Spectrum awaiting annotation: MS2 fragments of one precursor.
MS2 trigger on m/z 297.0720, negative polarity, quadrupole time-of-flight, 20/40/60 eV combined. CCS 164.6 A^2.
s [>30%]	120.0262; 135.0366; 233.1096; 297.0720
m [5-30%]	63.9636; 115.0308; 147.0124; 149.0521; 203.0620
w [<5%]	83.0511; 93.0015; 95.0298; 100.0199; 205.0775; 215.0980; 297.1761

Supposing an [M-H]- ion, M works out to 297.0720 + 1.0073 = 298.0793 Da.
For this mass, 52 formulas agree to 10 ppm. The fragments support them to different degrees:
C14H19O3PS +0.1 ppm, 98%
C13H15FN2O3S +1.8 ppm, 100%
C11H20FO4PS -3.8 ppm, 98%
C7H16FN6O2PS +5.3 ppm, 99%
C16H14N2O2S +5.6 ppm, 97%
No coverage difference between C13H15FN2O3S and C7H16FN6O2PS was observed; formula = C13H15FN2O3S (+1.8 ppm, RDBE 7).
Key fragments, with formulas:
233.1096 C13H14FN2O-, loss of sulfur dioxide (O2S)
203.0620 C11H8FN2O-, loss of C2H6O2S
149.0521 C8H6FN2-, loss of C5H8O3S
147.0124 C5H7O3S-, loss of C8H7FN2
135.0366 C7H4FN2-, loss of C6H10O3S
120.0262 C7H3FN-, loss of C6H11NO3S
63.9636 O2S-, loss of C13H14FN2O
The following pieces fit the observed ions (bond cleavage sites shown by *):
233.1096 *CCC(O)(CC*)CNc1cccc(F)c1C#N
149.0521 *CNc1cccc(F)c1C#N
147.0124 *C1(O)CCS(=O)(=O)CC1
135.0366 *Nc1cccc(F)c1C#N
Our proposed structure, N#Cc1c(F)cccc1NCC1(O)CCS(=O)(=O)CC1, matches the formula C13H15FN2O3S.
